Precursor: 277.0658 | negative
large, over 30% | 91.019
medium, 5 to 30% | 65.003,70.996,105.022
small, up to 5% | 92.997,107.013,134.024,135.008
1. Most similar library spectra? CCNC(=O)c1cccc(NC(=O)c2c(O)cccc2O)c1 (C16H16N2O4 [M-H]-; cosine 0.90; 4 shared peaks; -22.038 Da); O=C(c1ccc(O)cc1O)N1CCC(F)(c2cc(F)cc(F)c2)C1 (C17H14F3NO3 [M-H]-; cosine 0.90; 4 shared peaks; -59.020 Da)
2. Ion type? [M-H]-
3. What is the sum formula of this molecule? C13H14N2O3S
4. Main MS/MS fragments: 135.008 C7H3O3-, 105.022 C6H3NO-, 91.019 C6H3O-
5. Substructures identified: amide; phenol; benzene ring; thiazole
6. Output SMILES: Cc1nc(C)c(CNC(=O)c2c(O)cccc2O)s1
7. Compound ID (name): N-[(2,4-dimethyl-1,3-thiazol-5-yl)methyl]-2,6-dihydroxybenzamide
8. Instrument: Bruker timsTOF Pro 2
9. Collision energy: 60 eV
10. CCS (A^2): 165.4
